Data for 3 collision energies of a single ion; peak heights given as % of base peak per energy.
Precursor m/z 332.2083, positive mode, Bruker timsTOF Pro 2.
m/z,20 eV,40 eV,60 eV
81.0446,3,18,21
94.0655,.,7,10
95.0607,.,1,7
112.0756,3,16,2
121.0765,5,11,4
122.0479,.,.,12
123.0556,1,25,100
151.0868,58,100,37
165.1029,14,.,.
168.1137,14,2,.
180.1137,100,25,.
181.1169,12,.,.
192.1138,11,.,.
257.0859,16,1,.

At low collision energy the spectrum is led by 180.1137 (C9H14N3O+); at high energy, 123.0556 (C6H7N2O+) takes over.
{"adduct": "[M+H]+", "formula": "C17H25N5O2", "smiles": "CCn1nc(C)c(C(=O)NCC2CCCOC2c2cn[nH]c2)c1C", "name": "1-ethyl-3,5-dimethyl-N-{[(2R,3S)-2-(1H-pyrazol-4-yl)oxan-3-yl]methyl}-1H-pyrazole-4-carboxamide"}
